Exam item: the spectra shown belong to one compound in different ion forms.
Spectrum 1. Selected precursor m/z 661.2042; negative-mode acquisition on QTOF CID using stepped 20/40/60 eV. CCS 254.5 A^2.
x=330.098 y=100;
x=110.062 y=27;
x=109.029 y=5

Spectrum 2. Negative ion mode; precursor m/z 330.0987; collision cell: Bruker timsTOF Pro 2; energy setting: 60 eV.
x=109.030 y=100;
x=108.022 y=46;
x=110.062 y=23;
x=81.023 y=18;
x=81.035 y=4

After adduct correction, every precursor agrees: 331.1057 from 661.2042 as [2M-H]-; 331.1060 from 330.0987 as [M-H]-.
Formula	C17H17NO6
Fragments	from the [M-H]- precursor, 110.062 C6H8NO-; 109.030 C6H5O2-; 108.022 C6H4O2-; 81.035 C5H5O-; 81.023 C4H3NO-
Smiles	N(Cc1cc(C(=O)O)c(C)o1)C(=O)C1Oc2ccccc2OC1C
Name	2-methyl-5-{[(3-methyl-2,3-dihydro-1,4-benzodioxin-2-yl)formamido]methyl}furan-3-carboxylic acid
